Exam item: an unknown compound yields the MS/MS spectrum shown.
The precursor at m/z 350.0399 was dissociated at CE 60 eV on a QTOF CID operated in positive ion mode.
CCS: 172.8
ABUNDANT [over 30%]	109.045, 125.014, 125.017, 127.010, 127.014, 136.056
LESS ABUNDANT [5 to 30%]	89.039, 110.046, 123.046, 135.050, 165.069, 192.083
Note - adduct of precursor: [M+Na]+. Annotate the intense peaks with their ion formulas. 136.056 C8H7FN+; 125.014 C7H6Cl+; 109.045 C7H6F+. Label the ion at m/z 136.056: C8H7FN+. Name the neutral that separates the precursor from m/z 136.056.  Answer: C7H8ClNaO2S. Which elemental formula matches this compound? C15H15ClFNO2S. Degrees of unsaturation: 8. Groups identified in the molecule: aniline nitrogen, benzene ring, aryl fluoride, aryl chloride. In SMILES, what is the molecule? CS(=O)(=O)Cc1cc(F)ccc1NCc1ccccc1Cl.
